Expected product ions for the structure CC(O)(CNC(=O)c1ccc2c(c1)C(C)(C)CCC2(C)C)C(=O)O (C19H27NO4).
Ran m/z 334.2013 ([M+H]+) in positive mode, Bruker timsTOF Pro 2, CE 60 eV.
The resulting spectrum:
• 91.055 (Intensität 0.440)
• 116.062 (Intensität 0.402)
• 129.070 (Intensität 0.336)
• 131.086 (Intensität 0.707)
• 145.101 (Intensität 0.478)
• 157.101 (Intensität 0.695)
• 172.125 (Intensität 1.000)
• 215.144 (Intensität 0.606)
CCS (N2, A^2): 189.0
